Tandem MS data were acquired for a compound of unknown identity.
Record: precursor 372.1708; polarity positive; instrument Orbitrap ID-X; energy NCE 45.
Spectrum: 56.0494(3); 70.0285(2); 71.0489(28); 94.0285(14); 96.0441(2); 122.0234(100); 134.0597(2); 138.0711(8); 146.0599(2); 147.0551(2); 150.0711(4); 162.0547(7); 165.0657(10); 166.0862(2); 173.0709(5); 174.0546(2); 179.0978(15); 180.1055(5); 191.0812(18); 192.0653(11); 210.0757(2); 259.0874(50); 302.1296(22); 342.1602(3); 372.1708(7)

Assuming [M+H]+, what neutral mass results? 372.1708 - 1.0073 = 371.1635 Da.
How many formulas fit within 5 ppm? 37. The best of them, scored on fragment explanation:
C13H19F2N9O2 +1.5 ppm, 95%
C15H25N5O4S +2.2 ppm, 89%
C20H22FN3O3 -2.7 ppm, 99%
C21H26NO3P -4.1 ppm, 82%
Assigned: C20H22FN3O3; ppm error -2.7; rings + double bonds 11.
Fragment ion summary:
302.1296 C16H17FN3O2+, loss of C4H6O
192.0653 C10H10NO3+, loss of C10H13FN2
191.0812 C10H11N2O2+, loss of C10H12FNO
179.0978 C10H12FN2+, loss of C10H11NO3
165.0657 C8H9N2O2+, loss of C12H14FNO
138.0711 C8H9FN+, loss of C12H14N2O3
122.0234 C6H4NO2+, loss of C14H19FN2O
94.0285 C5H4NO+, loss of C15H19FN2O2
71.0489 C4H7O+, loss of C16H16FN3O2
The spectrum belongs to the C20H22FN3O3 compound O=C(c1ccnc(OC2CCOC2)c1)N1CCN(c2ccc(F)cc2)CC1.
